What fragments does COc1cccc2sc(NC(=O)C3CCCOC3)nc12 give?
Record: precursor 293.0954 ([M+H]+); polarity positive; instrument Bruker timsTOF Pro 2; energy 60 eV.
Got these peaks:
Intense, >30%:
166.0201 [C7H6N2OS+]
Moderate, 5-30%:
96.0038 111.0151 123.0146 [C6H5NS+] 139.0100 151.0095 [C7H5NOS+] 178.0202 [C8H6N2OS+] 181.0438 [C8H9N2OS+]
Faint, <5%:
138.0253 [C6H6N2S+] 191.9994 [C8H4N2O2S+]
